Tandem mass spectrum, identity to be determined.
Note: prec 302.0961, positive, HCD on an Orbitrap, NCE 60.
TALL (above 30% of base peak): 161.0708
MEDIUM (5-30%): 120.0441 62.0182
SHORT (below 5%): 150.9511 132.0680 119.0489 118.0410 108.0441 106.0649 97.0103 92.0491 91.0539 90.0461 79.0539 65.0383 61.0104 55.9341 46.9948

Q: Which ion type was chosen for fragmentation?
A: [M+H]+
Q: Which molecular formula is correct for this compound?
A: C15H15N3O2S
Q: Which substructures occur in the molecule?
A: amide, furan, thiophene, pyrazole
Q: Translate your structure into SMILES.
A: Cn1nc(CNC(=O)Cc2cccs2)cc1-c1ccco1
